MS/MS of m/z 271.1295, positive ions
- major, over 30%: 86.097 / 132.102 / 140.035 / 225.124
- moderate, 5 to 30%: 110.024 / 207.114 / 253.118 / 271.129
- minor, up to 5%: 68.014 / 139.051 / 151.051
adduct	[M+H]+
formula	C12H18N2O5
fragments	253.118 C12H17N2O4+; 225.124 C11H17N2O3+; 207.114 C11H15N2O2+; 140.035 C6H6NO3+; 132.102 C6H14NO2+; 110.024 C5H4NO2+; 86.097 C5H12N+
rdbe	5
smiles	Cc1onc(CO)c1C(=O)NC(CC(C)C)C(=O)O
instrument	Bruker timsTOF Pro 2
collision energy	20 eV
ccs	160.7
